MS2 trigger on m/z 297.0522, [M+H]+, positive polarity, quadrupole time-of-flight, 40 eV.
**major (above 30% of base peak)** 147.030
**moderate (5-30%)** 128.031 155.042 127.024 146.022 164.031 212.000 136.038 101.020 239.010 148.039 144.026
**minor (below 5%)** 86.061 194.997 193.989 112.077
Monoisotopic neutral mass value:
296.0442
Deduce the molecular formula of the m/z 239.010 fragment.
C7H6F3N2O2S+
Precursor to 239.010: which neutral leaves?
C3H6O
What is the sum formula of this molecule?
C10H11F3N2O3S
What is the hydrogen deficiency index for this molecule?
5
Can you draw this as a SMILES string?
COC1CN(S(=O)(=O)c2ccc(C(F)(F)F)nc2)C1
